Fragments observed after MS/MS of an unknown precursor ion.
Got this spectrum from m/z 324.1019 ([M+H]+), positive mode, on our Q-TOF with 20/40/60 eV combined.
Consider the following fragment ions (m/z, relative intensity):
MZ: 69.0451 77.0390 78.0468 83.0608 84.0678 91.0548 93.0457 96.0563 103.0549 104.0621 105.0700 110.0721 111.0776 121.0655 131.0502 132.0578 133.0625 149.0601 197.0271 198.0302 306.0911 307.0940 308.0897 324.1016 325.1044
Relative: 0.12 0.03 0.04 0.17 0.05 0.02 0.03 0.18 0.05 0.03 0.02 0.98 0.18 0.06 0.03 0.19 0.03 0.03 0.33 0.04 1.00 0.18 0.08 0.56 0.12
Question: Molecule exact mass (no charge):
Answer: 323.0940
Question: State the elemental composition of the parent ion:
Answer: C14H18N3O4S+
Question: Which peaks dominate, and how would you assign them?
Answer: 306.0911 C14H16N3O3S+, 197.0271 C9H9O3S+, 132.0578 C4H10N3S+, 110.0721 C5H8N3+, 96.0563 C4H6N3+
Question: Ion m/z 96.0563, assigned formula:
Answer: C4H6N3+
Question: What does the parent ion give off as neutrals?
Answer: H2O (water) to 306.0911
Question: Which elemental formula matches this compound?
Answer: C14H17N3O4S
Question: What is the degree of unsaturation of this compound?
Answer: 8
Question: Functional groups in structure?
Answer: carboxylic acid; aniline nitrogen; sulfonamide; benzene ring; pyrazole
Question: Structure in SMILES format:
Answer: CCc1ccc(S(=O)(=O)N(C)c2cnn(C)c2)cc1C(=O)O
